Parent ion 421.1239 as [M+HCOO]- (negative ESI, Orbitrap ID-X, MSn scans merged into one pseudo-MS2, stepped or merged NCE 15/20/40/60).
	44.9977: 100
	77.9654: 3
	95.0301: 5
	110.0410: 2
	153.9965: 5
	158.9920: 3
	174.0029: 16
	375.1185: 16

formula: C19H21FN2O3S
precursor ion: C20H22FN2O5S-
smiles: O=C(NCc1ccccc1)C1CCN(S(=O)(=O)c2ccccc2F)CC1
